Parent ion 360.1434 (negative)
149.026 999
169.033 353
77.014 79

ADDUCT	[M-H]-
CANDIDATE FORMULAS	C18H18F3N5 (-2.1 ppm), C13H24N5O5P (-2.3 ppm), C15H20ClN9 (-6.5 ppm), C12H29ClFN5S2 (-8.4 ppm); 69 CHNOPSFCl formulas within 10 ppm
FORMULA	C18H18F3N5
SMILES	Fc1ccc(C2(CNc3ccc4nnc(C(F)F)n4n3)CCCC2)cc1
NAME	3-(difluoromethyl)-N-{[1-(4-fluorophenyl)cyclopentyl]methyl}-[1,2,4]triazolo[4,3-b]pyridazin-6-amine
INSTRUMENT	Bruker timsTOF Pro 2
COLLISION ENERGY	60 eV
CCS	189.6
